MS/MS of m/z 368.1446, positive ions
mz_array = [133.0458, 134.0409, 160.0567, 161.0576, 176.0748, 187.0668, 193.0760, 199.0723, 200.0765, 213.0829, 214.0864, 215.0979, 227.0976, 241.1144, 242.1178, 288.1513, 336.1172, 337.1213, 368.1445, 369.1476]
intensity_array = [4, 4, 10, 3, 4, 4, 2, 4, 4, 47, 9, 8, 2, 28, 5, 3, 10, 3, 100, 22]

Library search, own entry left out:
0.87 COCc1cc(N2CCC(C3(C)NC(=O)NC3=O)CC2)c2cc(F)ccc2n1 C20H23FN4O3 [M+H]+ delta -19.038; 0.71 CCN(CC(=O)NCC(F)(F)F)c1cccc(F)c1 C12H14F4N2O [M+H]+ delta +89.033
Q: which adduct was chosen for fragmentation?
[M+H]+
So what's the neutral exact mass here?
367.1366
What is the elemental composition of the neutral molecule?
C17H22FN3O3S
Tentative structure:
CS(=O)(=O)NC1CCN(c2cc(COC)nc3ccc(F)cc23)CC1
Which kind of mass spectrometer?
Bruker timsTOF Pro 2
Collision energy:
stepped 20/40/60 eV
CCS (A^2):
186.4
